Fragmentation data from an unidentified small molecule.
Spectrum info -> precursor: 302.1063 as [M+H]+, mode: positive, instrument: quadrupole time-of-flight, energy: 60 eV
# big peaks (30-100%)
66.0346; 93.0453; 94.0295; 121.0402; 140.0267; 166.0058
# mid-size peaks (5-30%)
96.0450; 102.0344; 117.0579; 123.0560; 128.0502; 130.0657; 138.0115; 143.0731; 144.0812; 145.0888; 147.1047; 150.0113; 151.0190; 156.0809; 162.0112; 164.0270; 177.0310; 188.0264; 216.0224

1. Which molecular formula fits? C16H16ClN3O
2. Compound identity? 8-chloro-1-(4-methylpyrimidine-5-carbonyl)-2,3,4,5-tetrahydro-1H-1-benzazepine
3. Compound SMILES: Cc1ncncc1C(=O)N1CCCCc2ccc(Cl)cc21
